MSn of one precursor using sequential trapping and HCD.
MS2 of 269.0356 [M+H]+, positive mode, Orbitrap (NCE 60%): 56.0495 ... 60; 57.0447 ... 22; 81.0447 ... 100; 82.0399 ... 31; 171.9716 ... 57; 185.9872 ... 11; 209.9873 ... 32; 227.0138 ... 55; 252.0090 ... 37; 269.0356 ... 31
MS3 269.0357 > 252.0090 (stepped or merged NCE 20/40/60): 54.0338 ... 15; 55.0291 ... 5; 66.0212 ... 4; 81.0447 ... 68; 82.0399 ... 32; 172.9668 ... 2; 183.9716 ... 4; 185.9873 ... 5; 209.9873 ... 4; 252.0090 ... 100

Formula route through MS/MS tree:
C11H11Cl2N4+ -(H3N)-> C11H8Cl2N3+
formula	C11H10Cl2N4
smiles	CNc1cc(-c2cccc(Cl)c2Cl)nc(N)n1
